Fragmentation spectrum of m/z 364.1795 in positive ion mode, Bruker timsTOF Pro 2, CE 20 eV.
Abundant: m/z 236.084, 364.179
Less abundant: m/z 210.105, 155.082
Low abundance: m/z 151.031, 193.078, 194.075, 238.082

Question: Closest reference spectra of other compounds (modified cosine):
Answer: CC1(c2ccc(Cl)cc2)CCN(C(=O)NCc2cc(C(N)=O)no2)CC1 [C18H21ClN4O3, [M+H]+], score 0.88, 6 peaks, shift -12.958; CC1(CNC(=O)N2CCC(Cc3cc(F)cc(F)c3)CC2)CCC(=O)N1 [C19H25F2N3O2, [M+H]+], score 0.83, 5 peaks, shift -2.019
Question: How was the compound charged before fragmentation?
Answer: [M+H]+
Question: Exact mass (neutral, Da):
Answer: 363.1714
Question: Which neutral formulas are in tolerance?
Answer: C15H27FN3O4P (-0.3 ppm), C19H26ClN3O2 (+2.4 ppm), C16H30ClN3O2S (-6.9 ppm), C13H25N5O7 (-8.7 ppm), C15H22ClN9 (+9.8 ppm); 55 CHNOPSFCl formulas within 10 ppm
Question: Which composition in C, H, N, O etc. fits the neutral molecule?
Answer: C19H26ClN3O2
Question: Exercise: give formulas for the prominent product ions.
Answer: 236.084 C13H15ClNO+; 210.105 C12H17ClN+; 155.082 C7H11N2O2+
Question: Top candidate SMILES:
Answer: CN1CC(CNC(=O)N2CCC(C)(c3cccc(Cl)c3)CC2)CC1=O
